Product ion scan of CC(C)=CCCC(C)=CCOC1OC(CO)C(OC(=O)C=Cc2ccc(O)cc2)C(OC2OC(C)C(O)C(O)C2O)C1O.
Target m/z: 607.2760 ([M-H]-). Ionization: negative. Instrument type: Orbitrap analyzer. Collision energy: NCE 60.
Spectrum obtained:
mz=145.0292 int=100 C9H5O2-; mz=117.0343 int=44 C8H5O-; mz=59.0135 int=12 C2H3O2-; mz=119.0499 int=11 C8H7O-; mz=71.0136 int=6 C3H3O2-; mz=85.0291 int=4 C4H5O2-; mz=113.0240 int=4 C5H5O3-; mz=163.0398 int=3 C9H7O3-
